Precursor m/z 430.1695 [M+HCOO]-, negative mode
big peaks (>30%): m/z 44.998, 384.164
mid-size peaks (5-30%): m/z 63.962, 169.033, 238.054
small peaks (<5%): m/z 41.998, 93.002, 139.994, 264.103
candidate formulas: C22H27NO3S (+0.3 ppm), C14H29ClFN5O2S (-0.4 ppm), C16H28N5O2PS (+3.0 ppm), C16H30Cl2FN3O2 (+3.6 ppm), C17H27F4NO2S (+3.7 ppm); 36 CHNOPSFCl formulas within 5 ppm
formula: C22H27NO3S
fragments: 384.164 C22H26NO3S-; 238.054 C11H12NO3S-; 169.033 C8H9O2S-; 63.962 O2S-; 41.998 CNO-
diagnostic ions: 41.998 = cyanate
groups: amide; sulfone; benzene ring
smiles: c1(C)cccc(C2(C(=O)NC(C)c3ccc(S(=O)(=O)CC)cc3)CCC2)c1
instrument: Orbitrap ID-X, MSn scans merged into one pseudo-MS2
collision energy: stepped or merged NCE 15/20/40/60
